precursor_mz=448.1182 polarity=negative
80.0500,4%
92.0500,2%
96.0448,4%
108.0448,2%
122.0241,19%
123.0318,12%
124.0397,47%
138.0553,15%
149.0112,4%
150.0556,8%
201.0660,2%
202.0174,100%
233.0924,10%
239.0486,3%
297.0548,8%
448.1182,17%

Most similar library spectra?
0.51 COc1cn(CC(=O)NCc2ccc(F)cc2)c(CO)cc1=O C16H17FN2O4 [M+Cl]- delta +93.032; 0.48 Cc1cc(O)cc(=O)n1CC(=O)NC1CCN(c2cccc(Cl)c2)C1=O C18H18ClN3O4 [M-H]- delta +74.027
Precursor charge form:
[M-H]-
Mass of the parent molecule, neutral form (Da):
449.1257
What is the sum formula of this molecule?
C20H23N3O7S
Putative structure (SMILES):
C1CC(C(=O)Nc2ccc3c(c2)OCCO3)N(S(=O)(=O)c2cc(C(=O)OC)n(C)c2)C1
Instrument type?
Orbitrap ID-X
Which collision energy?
merged NCE 20/30/60
